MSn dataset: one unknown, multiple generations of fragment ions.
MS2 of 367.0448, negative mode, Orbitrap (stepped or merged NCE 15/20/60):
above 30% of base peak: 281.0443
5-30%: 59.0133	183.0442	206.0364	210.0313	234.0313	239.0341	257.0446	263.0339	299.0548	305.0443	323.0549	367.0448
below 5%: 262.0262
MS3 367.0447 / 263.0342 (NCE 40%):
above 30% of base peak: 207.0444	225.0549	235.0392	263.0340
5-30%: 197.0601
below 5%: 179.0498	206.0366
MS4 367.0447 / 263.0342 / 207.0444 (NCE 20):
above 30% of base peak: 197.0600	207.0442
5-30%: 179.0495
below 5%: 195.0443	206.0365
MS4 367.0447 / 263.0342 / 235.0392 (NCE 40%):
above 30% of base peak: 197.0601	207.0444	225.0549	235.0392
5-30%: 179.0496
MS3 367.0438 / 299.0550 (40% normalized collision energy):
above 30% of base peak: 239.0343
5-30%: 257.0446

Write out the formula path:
C19H11O8-, minus C3H4O4 gives C16H7O4-, minus C2O2 gives C14H7O2-
C19H11O8-, minus C3H4O4 gives C16H7O4-, minus CO gives C15H7O3-
C19H11O8-, minus C3O2 gives C16H11O6-
Adduct: [M-H]-
Formula: C19H12O8
Name: Diacerein
Smiles: c1(OC(C)=O)cccc2c1C(=O)c1c(OC(C)=O)cc(C(=O)O)cc1C2=O
